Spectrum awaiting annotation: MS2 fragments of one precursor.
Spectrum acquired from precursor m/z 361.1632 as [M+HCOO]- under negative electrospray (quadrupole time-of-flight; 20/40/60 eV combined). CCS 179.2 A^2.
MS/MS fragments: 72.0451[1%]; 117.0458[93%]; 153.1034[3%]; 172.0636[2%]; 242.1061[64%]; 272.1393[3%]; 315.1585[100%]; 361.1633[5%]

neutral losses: CH2O2 (formic acid from the adduct) to 315.1585
formula: C15H20N6O2
smiles: CNC(=O)CC1(O)CCCN(c2nnnn2-c2ccccc2)C1
